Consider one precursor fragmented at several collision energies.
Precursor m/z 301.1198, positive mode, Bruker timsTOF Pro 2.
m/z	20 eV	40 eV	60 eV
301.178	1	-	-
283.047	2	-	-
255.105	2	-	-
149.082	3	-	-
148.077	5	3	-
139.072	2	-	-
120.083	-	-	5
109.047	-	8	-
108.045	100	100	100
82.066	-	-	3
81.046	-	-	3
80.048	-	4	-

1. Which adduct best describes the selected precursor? [M+H]+
2. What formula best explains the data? C16H16N2O4
3. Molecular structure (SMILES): Cn1ccc(C(=O)N2CCOc3ccccc3C2C(=O)O)c1
